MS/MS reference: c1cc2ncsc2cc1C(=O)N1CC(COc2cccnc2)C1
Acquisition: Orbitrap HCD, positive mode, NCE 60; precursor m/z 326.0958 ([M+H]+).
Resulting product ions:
m/z;Relative intensity [%]
68.0491;3
96.0440;57
133.0519;3
134.0056;13
152.0162;8
162.0005;100
162.0118;13
